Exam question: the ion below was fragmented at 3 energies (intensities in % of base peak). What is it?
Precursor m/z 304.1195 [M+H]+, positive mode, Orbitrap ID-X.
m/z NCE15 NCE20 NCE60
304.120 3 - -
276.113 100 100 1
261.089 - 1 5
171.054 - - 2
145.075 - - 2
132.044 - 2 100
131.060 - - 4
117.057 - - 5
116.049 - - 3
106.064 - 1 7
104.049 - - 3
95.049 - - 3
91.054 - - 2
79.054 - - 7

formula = C17H13N5O
smiles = n1nnn(-c2ccc(C)cc2)c1-c1c[nH]c2ccccc2c1=O
name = 3-[1-(4-methylphenyl)-1H-tetraazol-5-yl]-4(1H)-quinolinone
